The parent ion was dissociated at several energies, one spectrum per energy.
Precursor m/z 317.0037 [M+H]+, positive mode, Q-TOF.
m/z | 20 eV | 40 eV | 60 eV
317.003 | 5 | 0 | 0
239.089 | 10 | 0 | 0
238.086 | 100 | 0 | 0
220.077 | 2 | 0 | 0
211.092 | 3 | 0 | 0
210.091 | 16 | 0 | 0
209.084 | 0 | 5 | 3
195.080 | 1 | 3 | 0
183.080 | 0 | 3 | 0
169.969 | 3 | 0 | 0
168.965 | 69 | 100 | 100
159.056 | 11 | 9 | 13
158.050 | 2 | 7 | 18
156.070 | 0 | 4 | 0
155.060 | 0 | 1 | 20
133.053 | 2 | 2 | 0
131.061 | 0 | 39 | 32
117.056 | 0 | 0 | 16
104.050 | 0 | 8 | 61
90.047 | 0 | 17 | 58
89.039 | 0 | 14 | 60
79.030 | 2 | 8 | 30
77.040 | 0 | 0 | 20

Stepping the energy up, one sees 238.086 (C13H10N4O+) lose its lead to 168.965 (C7H6Br+).
Question: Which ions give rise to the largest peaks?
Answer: 238.086 C13H10N4O+; 210.091 C12H10N4+; 168.965 C7H6Br+; 159.056 C9H7N2O+; 158.050 C9H6N2O+; 131.061 C8H7N2+; 90.047 C7H6+; 89.039 C7H5+
Question: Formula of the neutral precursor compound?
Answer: C13H9BrN4O
Question: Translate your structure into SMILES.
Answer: Brc1cccc(Cc2noc(-c3cnccn3)n2)c1
Question: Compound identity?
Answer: 2-{3-[(3-bromophenyl)methyl]-1,2,4-oxadiazol-5-yl}pyrazine
